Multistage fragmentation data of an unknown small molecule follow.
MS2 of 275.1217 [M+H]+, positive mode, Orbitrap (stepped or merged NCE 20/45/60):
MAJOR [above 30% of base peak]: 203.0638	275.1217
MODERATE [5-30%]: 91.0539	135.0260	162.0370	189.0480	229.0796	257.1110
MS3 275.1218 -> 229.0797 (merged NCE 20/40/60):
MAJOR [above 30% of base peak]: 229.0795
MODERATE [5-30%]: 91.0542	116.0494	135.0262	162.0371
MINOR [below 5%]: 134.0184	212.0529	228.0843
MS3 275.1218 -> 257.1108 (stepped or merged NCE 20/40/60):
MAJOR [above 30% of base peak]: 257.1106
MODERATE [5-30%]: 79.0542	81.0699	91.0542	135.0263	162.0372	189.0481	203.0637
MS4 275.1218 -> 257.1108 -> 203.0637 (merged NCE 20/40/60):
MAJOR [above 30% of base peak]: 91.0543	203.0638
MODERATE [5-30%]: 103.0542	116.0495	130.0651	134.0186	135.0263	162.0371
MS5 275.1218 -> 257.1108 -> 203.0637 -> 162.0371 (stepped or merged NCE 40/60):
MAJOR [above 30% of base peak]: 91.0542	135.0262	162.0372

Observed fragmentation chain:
C15H19N2OS+ -(C2H6O)-> C13H13N2S+
C15H19N2OS+ -(H2O)-> C15H17N2S+ -(C4H6)-> C11H11N2S+ -(C2H3N)-> C9H8NS+
- Anyone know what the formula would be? C15H18N2OS
- In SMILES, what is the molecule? OC1CCCN(c2ncc(-c3ccccc3)s2)CC1
